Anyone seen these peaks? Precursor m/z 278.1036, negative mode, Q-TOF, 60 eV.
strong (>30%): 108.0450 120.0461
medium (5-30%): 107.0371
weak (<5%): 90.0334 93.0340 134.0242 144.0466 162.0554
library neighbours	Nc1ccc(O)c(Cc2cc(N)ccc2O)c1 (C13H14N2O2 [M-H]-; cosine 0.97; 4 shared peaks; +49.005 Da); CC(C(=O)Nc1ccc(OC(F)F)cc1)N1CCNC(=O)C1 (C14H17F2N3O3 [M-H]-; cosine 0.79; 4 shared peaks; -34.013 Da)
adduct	[M-H]-
candidate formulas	C14H17NO5 (+0.7 ppm), C12H19F2NO2S (+1.5 ppm), C15H13N5O (-4.1 ppm), C8H18N5O4P (+4.4 ppm), C7H15ClFN9 (-5.1 ppm); 18 CHNOPSFCl formulas within 10 ppm
formula	C14H17NO5
fragments	120.0461 C7H6NO-; 108.0450 C6H6NO-
name	2-[3-(3-methoxycyclobutaneamido)phenoxy]acetic acid
smiles	COC1CC(C(=O)Nc2cccc(OCC(=O)O)c2)C1
